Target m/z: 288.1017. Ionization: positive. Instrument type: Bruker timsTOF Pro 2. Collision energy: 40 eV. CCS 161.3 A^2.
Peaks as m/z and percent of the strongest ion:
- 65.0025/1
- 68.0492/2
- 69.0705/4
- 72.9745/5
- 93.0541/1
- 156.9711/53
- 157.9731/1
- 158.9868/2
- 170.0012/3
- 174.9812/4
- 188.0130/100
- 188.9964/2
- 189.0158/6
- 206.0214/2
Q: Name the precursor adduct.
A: [M+H]+
Q: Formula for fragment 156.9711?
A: C4HN2O3S+
Q: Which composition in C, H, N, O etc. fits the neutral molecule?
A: C11H17N3O4S
Q: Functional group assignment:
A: ester, methoxy, sulfonamide, pyrazole
Q: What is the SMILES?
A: COC(=O)c1cc(S(=O)(=O)N(C)C(C)C2CC2)[nH]n1
Q: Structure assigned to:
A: methyl 5-[(1-cyclopropylethyl)(methyl)sulfamoyl]-1H-pyrazole-3-carboxylate
